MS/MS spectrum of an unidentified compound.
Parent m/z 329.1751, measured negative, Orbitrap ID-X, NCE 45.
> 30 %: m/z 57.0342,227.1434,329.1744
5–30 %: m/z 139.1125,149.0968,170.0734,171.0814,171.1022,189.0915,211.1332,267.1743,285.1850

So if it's [M-H]-, the molecule itself is 329.1751 + 1.0073 = 330.1824 Da.
5 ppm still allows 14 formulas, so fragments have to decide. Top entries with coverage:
C14H27N4O3P +0.9 ppm, 94%
C10H24F2N6O4 -1.0 ppm, 86%
C20H26O4 -2.2 ppm, 100%
C11H28FN4O4P -2.6 ppm, 91%
Selected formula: C20H26O4 (error -2.2 ppm, RDBE 8).
Assign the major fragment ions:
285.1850 C19H25O2-, loss of carbon dioxide (CO2)
267.1743 C19H23O-, loss of CH2O3
227.1434 C16H19O-, loss of C4H6O3
189.0915 C12H13O2-, loss of C8H12O2
171.1022 C9H15O3-, loss of C11H10O
171.0814 C12H11O-, loss of C8H14O3
57.0342 C3H5O-, loss of C17H20O3
Substructure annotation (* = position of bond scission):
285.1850 *C1(C)CCCC2(C)c3ccc(C(C)(C)O)cc3C(=O)CC12
267.1743 *C(C)(C)c1ccc2c(c1)C(=O)CC1C(*)(C)CCCC21C
227.1434 *c1ccc2c(c1)C(=O)CC1C(*)(C)CCCC21C
57.0342 *C(C)(C)O
Record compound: 15-Hydroxy-7-oxodehydroabietic acid [C20H26O4] CC(C)(O)c1ccc2c(c1)C(=O)CC1C(C)(C(=O)O)CCCC21C
